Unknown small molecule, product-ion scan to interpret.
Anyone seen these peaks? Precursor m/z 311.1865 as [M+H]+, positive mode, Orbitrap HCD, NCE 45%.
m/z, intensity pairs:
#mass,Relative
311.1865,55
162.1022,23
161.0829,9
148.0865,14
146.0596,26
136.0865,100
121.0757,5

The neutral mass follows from [M+H]+ as 311.1865 - 1.0073 = 310.1792 Da.
Even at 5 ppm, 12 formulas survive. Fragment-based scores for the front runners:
C18H22N4O -0.4 ppm, 100%
C8H20F2N10O +0.8 ppm, 33%
C18H30S2 +1.1 ppm, 0%
C15H23FN4O2 -4.1 ppm, 100%
C11H19FN10 +4.5 ppm, 80%
Result: C18H22N4O (-0.4 ppm, RDBE 10). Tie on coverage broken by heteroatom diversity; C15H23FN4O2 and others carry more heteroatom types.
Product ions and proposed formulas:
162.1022 C9H12N3+, loss of C9H11NO
148.0865 C8H10N3+, loss of C10H13NO
146.0596 C9H8NO+, loss of C9H15N3
136.0865 C7H10N3+, loss of C11H13NO
121.0757 C7H9N2+, loss of C11H14N2O
Substructures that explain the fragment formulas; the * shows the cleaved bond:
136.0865 *N(*)c1ccnc(C2CC2)n1
121.0757 *c1ccnc(C2CC2)n1
Taken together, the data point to COc1ccccc1N1CCN(c2ccnc(C3CC3)n2)CC1 (C18H22N4O).
